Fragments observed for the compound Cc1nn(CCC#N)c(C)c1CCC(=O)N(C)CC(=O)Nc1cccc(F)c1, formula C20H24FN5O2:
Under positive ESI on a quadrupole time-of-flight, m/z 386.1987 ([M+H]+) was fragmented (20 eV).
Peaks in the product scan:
162.1033	88
183.0936	6
204.1136	40
247.1561	27
275.1508	100
386.1997	11
